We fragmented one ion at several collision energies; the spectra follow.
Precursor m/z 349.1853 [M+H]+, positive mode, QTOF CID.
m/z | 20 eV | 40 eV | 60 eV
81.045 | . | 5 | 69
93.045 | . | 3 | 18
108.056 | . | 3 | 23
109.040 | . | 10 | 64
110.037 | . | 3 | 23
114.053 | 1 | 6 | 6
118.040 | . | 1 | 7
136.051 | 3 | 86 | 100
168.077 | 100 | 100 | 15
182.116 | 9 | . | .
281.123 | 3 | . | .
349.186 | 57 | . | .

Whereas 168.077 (C7H10N3O2+) is the most intense fragment under gentle conditions, 136.051 (C6H6N3O+) prevails under harsh ones.
Q: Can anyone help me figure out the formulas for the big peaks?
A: 168.077 C7H10N3O2+, 136.051 C6H6N3O+
Q: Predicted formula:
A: C15H23F3N4O2
Q: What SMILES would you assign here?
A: COCCn1cc(NC(=O)N(CCC(F)(F)F)C2CCCC2)cn1
